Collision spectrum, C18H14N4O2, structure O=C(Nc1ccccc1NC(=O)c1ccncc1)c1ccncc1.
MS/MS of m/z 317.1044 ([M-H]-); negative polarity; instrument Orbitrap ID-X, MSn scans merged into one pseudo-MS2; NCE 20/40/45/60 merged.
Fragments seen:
```text
#1 Ion at 41.0031, int. 30
#2 Ion at 41.9984, int. 120 <CNO->
#3 Ion at 78.0349, int. 162 <C5H4N->
#4 Ion at 105.0458, int. 22 <C6H5N2->
#5 Ion at 116.0142, int. 54 <C7H2NO->
#6 Ion at 133.0406, int. 119 <C7H5N2O->
#7 Ion at 145.0407, int. 88 <C8H5N2O->
#8 Ion at 159.0198, int. 232 <C8H3N2O2->
#9 Ion at 195.0560, int. 280 <C12H7N2O->
#10 Ion at 210.0670, int. 80 <C12H8N3O->
#11 Ion at 211.0748, int. 206 <C12H9N3O->
#12 Ion at 238.0618, int. 999 <C13H8N3O2->
#13 Ion at 317.1043, int. 593 <C18H13N4O2->
```
